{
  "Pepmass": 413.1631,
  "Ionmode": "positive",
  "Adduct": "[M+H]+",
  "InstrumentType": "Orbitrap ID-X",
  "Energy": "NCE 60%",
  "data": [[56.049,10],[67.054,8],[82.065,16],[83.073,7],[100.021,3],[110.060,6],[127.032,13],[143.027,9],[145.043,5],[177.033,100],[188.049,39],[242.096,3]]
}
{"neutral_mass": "412.1569", "precursor_ion": "C21H25N4O3S+", "fragments": "188.049 C6H10N3O2S+; 143.027 C5H7N2OS+; 82.065 C5H8N+; 67.054 C5H7+; 56.049 C3H6N+", "formula": "C21H24N4O3S", "rdbe": "12", "smiles": "CCn1cnc(S(=O)(=O)N2CCC(C(=O)Nc3cccc4ccccc34)CC2)c1", "name": "1-[(1-ETHYL-1H-IMIDAZOL-4-YL)SULFONYL]-N-(NAPHTHALEN-1-YL)PIPERIDINE-4-CARBOXAMIDE"}
